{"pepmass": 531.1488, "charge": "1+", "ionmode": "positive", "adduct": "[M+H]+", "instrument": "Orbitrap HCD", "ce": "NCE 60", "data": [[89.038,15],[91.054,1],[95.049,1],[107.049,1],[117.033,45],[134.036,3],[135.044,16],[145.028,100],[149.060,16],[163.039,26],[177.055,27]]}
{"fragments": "177.055 C10H9O3+, 145.028 C9H5O2+, 117.033 C8H5O+", "diagnostic_ions": "163.039 = caffeoyl acylium", "formula": "C26H26O12", "groups": "carboxylic acid, ester, phenol, alcohol, methoxy, benzene ring", "smiles": "C1(OC(=O)C=Cc2ccc(OC)c(O)c2)C(O)CC(O)(C(=O)O)CC1OC(=O)C=Cc1ccc(O)c(O)c1"}
